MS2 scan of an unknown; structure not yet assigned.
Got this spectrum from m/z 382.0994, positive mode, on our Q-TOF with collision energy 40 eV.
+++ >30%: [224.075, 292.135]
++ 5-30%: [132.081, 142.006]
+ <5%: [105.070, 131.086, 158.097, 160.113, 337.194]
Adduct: [M+H]+
Neutral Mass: 381.0914
Precursor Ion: C17H21ClN3O3S+
Formula: C17H20ClN3O3S
Rdbe: 9
Groups: amide; aniline nitrogen; sulfonamide; benzene ring; aryl chloride
Smiles: CC(NC(=O)c1cc(Cl)cn1C)c1ccc(N2CCCS2(=O)=O)cc1
Name: 4-chloro-N-{1-[4-(1,1-dioxo-1lambda6,2-thiazolidin-2-yl)phenyl]ethyl}-1-methyl-1H-pyrrole-2-carboxamide
